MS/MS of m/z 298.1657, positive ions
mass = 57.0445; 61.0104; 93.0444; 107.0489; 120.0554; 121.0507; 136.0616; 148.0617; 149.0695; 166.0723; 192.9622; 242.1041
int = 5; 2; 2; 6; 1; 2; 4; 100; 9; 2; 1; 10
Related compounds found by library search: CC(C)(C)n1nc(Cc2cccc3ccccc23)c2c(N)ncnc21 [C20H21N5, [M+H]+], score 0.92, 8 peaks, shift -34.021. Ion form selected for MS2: [M+H]+. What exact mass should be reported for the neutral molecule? 297.1590. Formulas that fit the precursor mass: C16H19N5O (-1.8 ppm), C8H21ClFN9 (-2.8 ppm), C13H25F2NO2S (+3.4 ppm); 9 CHNOPSFCl formulas within 5 ppm. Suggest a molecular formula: C16H19N5O. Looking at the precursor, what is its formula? C16H20N5O+. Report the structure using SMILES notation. c1ccc(O)c(Cc2nn(C(C)(C)C)c3ncnc(N)c23)c1. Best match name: 2OH-BNPP1. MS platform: Orbitrap ID-X. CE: NCE 60%.
